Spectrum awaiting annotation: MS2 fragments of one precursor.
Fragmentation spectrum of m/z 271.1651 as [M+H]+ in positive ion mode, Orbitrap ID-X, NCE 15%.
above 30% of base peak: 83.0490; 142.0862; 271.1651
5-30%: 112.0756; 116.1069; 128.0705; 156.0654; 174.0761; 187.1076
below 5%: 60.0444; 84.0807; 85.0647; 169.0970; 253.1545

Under [M+H]+, neutral M equals 271.1651 - 1.0073 = 270.1578 Da.
Of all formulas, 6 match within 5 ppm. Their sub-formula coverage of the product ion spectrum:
C11H24F2N2OS +0.3 ppm, 43%
C13H22N2O4 -0.5 ppm, 100%
C8H23ClN6O2 +2.7 ppm, 18%
C7H23N6O3P +3.3 ppm, 22%
The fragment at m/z 142.0862 argues against C11H24F2N2OS, since only C13H22N2O4 gives a fit, namely C7H12NO2+.
With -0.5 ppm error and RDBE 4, C13H22N2O4 fits the fragments better than the alternatives.
So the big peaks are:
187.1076 C8H15N2O3+, loss of C5H8O
142.0862 C7H12NO2+, loss of C6H11NO2
116.1069 C6H14NO+, loss of C7H9NO3
112.0756 C6H10NO+, loss of C7H13NO3
83.0490 C5H7O+, loss of C8H16N2O3
Annotation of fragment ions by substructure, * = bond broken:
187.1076 *N(C)C(=O)N1CCCC(C(=O)O)C1
142.0862 *C(=O)N(C)C1CCOCC1
116.1069 *N(C)C1CCOCC1
112.0756 *N(C)C1CCOCC1
The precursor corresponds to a C13H22N2O4 species with structure CN(C(=O)N1CCCC(C(=O)O)C1)C1CCOCC1.
